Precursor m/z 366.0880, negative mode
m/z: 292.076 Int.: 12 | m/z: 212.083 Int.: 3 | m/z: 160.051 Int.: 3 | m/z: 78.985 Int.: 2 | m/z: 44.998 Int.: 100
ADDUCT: [M+HCOO]-
CANDIDATE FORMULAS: C13H15N5O3S (+0.7 ppm), C11H17F2N5S2 (+1.4 ppm), C8H18F3N5OS2 (-2.1 ppm), C7H18Cl2FN7O2 (+4.6 ppm), C12H20ClN3O3S (-5.0 ppm); 36 CHNOPSFCl formulas within 5 ppm
FORMULA: C13H15N5O3S
RDBE: 9
SMILES: CS(=O)(=O)C1CCN(C(=O)c2ccccc2-n2cnnn2)C1
NAME: 1-[2-(3-methanesulfonylpyrrolidine-1-carbonyl)phenyl]-1H-1,2,3,4-tetrazole
INSTRUMENT: Orbitrap ID-X
COLLISION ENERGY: NCE 20
